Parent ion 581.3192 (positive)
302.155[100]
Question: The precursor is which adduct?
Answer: [2M+Na]+
Question: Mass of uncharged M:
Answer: 279.1646
Question: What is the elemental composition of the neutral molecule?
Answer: C13H23F2NO3
Question: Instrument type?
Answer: Bruker timsTOF Pro 2
Question: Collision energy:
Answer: 20 eV
Question: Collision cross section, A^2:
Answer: 236.5
